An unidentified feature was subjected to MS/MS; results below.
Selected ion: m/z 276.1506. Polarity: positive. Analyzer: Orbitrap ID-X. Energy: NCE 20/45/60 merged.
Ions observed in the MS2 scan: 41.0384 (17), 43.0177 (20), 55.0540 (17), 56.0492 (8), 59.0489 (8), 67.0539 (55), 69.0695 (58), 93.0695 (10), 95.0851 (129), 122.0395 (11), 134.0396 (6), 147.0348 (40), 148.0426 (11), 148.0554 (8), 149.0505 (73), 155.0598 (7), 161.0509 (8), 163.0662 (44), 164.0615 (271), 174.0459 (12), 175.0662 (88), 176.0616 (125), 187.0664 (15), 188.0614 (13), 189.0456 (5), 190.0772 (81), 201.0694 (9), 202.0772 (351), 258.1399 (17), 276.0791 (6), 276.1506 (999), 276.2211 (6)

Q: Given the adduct [M+H]+, what is the neutral mass? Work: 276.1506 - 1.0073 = 275.1433 Da.
Accurate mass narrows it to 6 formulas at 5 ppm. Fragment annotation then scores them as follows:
C15H18FN3O -0.2 ppm, 100%
C18H17N3 +3.9 ppm, 77%
C12H19F2N3O2 -4.4 ppm, 21%
C10H18F5N3 +4.5 ppm, 30%
The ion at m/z 175.0662 discriminates the candidates: C15H18FN3O gives C10H8FN2+, while C18H17N3 offers no subformula.
C15H18FN3O accounts for the largest share of fragment intensity and is selected (-0.2 ppm, RDBE 8).
Fragment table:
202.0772 C11H9FN3+, loss of C4H10O
190.0772 C10H9FN3+, loss of C5H10O
176.0616 C9H7FN3+, loss of C6H12O
175.0662 C10H8FN2+, loss of C5H11NO
164.0615 C8H7FN3+, loss of C7H12O
149.0505 C8H6FN2+, loss of C7H13NO
95.0851 C7H11+, loss of C8H8FN3O
The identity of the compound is CC1(C)CCC(CNc2ncnc3ccc(F)cc23)O1, formula C15H18FN3O.
